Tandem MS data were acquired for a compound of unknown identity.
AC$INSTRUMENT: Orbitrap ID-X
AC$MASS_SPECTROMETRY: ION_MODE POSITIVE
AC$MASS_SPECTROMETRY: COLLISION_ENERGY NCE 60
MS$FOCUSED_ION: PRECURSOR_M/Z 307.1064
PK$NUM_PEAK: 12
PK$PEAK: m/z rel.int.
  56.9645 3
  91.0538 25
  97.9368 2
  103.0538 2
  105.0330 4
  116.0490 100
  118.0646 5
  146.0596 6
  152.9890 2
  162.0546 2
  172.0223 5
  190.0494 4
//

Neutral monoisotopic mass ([M+H]+): 307.1064 - 1.0073 = 306.0991 Da
26 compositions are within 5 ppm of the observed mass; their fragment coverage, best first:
C9H16FN6O3P -4.7 ppm, 94%
C18H14N2O3 -4.3 ppm, 92%
C8H12F2N8O3 -3.0 ppm, 91%
Result: C18H14N2O3 (-4.3 ppm, RDBE 13). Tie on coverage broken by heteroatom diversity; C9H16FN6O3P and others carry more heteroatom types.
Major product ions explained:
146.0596 C9H8NO+, loss of C9H7NO2
118.0646 C8H8N+, loss of C10H7NO3
116.0490 C8H6N+, loss of C10H9NO3
105.0330 C7H5O+, loss of C11H10N2O2; benzoyl
91.0538 C7H7+, loss of C11H8N2O3
Fragment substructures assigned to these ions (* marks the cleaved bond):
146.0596 *c1ncc(-c2ccccc2)o1
105.0330 *C(=O)c1cccc(*)c1
Confirmed: CC(=O)c1cccc(NC(=O)c2ncc(-c3ccccc3)o2)c1 (C18H14N2O3).
